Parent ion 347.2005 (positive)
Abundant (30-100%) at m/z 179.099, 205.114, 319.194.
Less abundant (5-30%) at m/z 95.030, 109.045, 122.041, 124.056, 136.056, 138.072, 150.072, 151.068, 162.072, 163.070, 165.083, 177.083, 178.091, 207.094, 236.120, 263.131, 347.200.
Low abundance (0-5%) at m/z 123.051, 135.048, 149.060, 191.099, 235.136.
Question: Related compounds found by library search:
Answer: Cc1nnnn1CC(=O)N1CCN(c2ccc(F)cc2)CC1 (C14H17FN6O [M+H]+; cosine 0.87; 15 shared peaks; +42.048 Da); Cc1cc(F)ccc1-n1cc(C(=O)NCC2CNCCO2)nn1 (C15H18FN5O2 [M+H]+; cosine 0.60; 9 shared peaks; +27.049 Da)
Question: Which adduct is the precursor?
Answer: [M+H]+
Question: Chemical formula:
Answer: C17H23FN6O
Question: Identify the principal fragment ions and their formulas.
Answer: 205.114 C12H14FN2+, 179.099 C10H12FN2+, 178.091 C10H11FN2+, 138.072 C8H9FN+, 122.041 C7H5FN+
Question: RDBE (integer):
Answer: 9
Question: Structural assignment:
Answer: CC(C)(C)c1nnnn1CC(=O)N1CCN(c2ccccc2F)CC1
Question: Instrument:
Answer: Bruker timsTOF Pro 2
Question: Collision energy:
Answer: stepped 20/40/60 eV
Question: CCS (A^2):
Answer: 180.8
